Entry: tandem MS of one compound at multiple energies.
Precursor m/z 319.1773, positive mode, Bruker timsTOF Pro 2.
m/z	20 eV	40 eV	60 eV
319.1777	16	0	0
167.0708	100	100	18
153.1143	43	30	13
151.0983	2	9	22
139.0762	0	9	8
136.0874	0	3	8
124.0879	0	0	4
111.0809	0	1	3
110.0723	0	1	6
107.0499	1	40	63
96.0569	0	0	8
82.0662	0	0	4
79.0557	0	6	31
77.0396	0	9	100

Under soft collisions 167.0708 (C9H11O3+) leads; under hard collisions 77.0396 (C6H5+) leads.
{"adduct": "[M+H]+", "fragments": "167.0708 C9H11O3+; 153.1143 C7H13N4+; 151.0983 C7H11N4+; 107.0499 C7H7O+; 79.0557 C6H7+; 77.0396 C6H5+", "formula": "C16H22N4O3", "smiles": "COC(=O)c1oc(C(C)N2CCC(c3nnc[nH]3)CC2)cc1C"}
